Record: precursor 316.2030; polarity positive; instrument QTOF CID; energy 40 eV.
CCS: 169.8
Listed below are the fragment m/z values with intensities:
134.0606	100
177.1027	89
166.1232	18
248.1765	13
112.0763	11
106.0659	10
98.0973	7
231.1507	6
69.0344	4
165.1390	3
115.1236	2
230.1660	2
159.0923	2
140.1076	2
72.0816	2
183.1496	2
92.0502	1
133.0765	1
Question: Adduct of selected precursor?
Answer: [M+H]+
Question: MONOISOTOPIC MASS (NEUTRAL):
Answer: 315.1947
Question: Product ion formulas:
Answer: 248.1765 C14H22N3O+; 177.1027 C10H13N2O+; 166.1232 C10H16NO+; 134.0606 C8H8NO+; 112.0763 C6H10NO+
Question: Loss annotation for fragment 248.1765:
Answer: C4H4O
Question: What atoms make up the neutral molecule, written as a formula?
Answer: C18H25N3O2
Question: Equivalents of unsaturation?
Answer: 8
Question: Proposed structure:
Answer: CC1(C)CN(C(=O)C2CC2)CCN1C(=O)CCc1cccnc1
Question: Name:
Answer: 1-(4-cyclopropanecarbonyl-2,2-dimethylpiperazin-1-yl)-3-(pyridin-3-yl)propan-1-one
